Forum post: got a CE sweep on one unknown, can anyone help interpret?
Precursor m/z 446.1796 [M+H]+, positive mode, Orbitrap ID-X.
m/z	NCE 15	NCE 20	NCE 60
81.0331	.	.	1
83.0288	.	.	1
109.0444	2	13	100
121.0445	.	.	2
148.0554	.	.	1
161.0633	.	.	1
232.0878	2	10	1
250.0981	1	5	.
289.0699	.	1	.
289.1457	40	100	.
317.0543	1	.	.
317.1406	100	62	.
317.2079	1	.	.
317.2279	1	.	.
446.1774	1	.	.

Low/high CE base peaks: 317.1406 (C16H18FN4O2+) / 109.0444 (C7H6F+).
Exercise: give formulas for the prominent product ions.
317.1406 C16H18FN4O2+, 289.1457 C15H18FN4O+, 232.0878 C12H11FN3O+, 109.0444 C7H6F+
Molecular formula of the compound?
C22H22F3N5O2
Please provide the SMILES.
O=C(c1nnn(Cc2ccc(F)cc2)c1CC)N(CC)CC(=O)Nc1c(F)cccc1F
